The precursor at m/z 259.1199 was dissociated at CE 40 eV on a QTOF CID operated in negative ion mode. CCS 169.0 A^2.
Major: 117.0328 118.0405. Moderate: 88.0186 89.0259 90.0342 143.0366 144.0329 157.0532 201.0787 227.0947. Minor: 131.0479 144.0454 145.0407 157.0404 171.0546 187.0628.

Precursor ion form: [M-H]-. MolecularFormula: C13H16N4O2. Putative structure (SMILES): O=C(c1cccc2nn[nH]c12)N(CCOC)C1CC1.
